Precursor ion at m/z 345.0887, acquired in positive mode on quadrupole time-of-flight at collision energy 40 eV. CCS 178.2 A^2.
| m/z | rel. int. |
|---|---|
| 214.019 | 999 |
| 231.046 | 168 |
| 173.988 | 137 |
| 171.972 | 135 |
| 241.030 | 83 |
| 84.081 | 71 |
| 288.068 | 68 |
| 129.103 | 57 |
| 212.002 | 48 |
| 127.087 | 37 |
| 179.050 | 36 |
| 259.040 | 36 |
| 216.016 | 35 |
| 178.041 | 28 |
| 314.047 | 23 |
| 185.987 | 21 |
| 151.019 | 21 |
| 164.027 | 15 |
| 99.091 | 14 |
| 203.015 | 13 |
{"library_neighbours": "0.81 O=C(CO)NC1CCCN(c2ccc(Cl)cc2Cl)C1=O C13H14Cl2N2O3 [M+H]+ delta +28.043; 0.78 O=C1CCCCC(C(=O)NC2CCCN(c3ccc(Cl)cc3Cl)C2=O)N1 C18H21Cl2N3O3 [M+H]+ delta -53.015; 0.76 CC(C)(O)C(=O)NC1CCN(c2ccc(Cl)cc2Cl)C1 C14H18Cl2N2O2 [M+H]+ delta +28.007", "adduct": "[M+H]+", "formula": "C14H18Cl2N4O2", "precursor_ion": "C14H19Cl2N4O2+", "fragments": "288.068 C12H16Cl2N3O+; 241.030 C11H11Cl2N2+; 231.046 C10H13Cl2N2+; 214.019 C10H10Cl2N+; 173.988 C7H6Cl2N+; 171.972 C7H4Cl2N+; 129.103 C6H13N2O+; 84.081 C5H10N+", "smiles": "CNC(=O)NCC(=O)NC1CCN(c2ccc(Cl)cc2Cl)C1"}
